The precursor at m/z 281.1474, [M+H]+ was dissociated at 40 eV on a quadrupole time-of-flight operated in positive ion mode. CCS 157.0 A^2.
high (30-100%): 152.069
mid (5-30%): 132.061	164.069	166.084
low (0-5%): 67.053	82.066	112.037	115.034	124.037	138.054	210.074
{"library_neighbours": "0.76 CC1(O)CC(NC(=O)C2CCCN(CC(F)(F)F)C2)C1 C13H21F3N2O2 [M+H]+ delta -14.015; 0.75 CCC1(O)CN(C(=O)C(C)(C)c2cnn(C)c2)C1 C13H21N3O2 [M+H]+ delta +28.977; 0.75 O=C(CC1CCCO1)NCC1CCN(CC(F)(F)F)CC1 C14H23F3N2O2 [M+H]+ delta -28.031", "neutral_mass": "280.1399", "formula": "C12H19F3N2O2", "fragments": "210.074 C8H11F3NO2+; 166.084 C7H11F3N+; 164.069 C7H9F3N+; 152.069 C6H9F3N+; 132.061 C6H8F2N+", "smiles": "NC1CCC(C(F)(F)F)N(C(=O)COCC2CC2)C1"}
